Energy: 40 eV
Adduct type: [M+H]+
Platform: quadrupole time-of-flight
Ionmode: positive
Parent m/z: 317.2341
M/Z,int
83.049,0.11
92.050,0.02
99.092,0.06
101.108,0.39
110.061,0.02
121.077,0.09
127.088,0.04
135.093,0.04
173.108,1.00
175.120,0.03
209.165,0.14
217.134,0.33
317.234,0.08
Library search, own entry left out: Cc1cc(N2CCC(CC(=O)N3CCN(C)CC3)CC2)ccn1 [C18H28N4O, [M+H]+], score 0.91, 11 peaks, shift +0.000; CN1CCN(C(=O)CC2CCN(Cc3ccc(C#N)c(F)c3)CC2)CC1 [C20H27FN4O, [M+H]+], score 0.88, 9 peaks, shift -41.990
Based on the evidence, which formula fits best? C18H28N4O
Give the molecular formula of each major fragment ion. 217.134 C13H17N2O+, 209.165 C12H21N2O+, 173.108 C11H13N2+, 101.108 C5H13N2+, 83.049 C5H7O+
What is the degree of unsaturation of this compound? 7
Annotation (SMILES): Cc1cccc(N2CCC(CC(=O)N3CCN(C)CC3)CC2)n1
Name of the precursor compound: 1-(4-methylpiperazin-1-yl)-2-[1-(6-methylpyridin-2-yl)piperidin-4-yl]ethan-1-one
